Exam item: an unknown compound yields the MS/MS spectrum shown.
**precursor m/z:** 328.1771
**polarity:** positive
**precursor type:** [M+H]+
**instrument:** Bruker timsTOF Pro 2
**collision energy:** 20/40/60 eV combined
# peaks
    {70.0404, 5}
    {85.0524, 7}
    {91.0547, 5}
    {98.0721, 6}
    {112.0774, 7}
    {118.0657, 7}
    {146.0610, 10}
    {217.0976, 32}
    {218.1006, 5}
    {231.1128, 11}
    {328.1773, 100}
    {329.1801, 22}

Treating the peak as [M+H]+ leaves a neutral of 328.1771 - 1.0073 = 327.1698 Da.
A 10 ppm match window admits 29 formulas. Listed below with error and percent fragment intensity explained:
C17H21N5O2 +0.9 ppm, 71%
C17H29NOS2 +2.3 ppm, 58%
C14H25ClF3N3 +2.8 ppm, 59%
C12H22ClN9 +3.5 ppm, 65%
Highest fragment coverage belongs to C17H21N5O2, which deviates by +0.9 ppm and has RDBE 10.
Subformula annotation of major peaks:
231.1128 C13H15N2O2+, loss of C4H7N3
217.0976 C12H13N2O2+, loss of C5H9N3
146.0610 C9H8NO+, loss of C8H14N4O
118.0657 C8H8N+, loss of C9H14N4O2
112.0774 C6H10NO+, loss of C11H12N4O
Fragment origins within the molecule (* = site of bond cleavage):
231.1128 *C1CN(CCOc2cccc(C#N)c2)CCO1
217.0976 *CN(CCO*)CCOc1cccc(C#N)c1
146.0610 *CCOc1cccc(C#N)c1
112.0774 *CCN1CCOC(*)C1
Candidate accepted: CCn1cnnc1C1CN(CCOc2cccc(C#N)c2)CCO1, C17H21N5O2.
